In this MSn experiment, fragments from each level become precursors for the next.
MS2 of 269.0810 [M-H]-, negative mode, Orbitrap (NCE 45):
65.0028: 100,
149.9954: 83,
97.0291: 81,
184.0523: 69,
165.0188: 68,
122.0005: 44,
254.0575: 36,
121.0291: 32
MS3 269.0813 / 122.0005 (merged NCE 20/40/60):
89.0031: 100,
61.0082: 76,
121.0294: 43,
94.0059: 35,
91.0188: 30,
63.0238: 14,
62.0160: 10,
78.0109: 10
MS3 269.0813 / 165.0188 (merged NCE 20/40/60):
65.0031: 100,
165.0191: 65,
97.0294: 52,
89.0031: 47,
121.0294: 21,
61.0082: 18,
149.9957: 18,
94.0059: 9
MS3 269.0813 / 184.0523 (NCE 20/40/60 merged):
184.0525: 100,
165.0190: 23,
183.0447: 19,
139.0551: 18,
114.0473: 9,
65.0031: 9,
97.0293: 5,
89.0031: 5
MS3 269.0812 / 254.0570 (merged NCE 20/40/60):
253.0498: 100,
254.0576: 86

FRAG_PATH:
C16H13O4-, minus C10H11O gives C6H2O3-
C16H13O4-, minus C8H8 gives C8H5O4-
C16H13O4-, minus C4H5O2 gives C12H8O2-
C16H13O4-, minus CH3 gives C15H10O4-
Q: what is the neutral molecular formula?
C16H14O4
To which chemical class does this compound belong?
Flavonoids / O-methylated flavonoids
What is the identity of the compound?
Alpinetin
Connectivity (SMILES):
COc1cc(O)cc2c1C(=O)CC(c1ccccc1)O2
Which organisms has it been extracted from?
Boesenbergia rotunda, Alpinia mutica, Mikania micrantha, Etlingera elatior, among others
